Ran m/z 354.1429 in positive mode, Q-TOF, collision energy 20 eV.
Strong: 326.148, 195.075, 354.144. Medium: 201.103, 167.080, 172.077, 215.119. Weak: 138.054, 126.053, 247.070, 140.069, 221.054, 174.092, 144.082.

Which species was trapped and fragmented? [M+H]+
Candidate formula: C17H18F3N3O2
SMILES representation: Cc1ccc(-c2cc(CN3CCN(CC(F)(F)F)C(=O)C3)on2)cc1
What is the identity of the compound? 4-{[3-(4-methylphenyl)-1,2-oxazol-5-yl]methyl}-1-(2,2,2-trifluoroethyl)piperazin-2-one
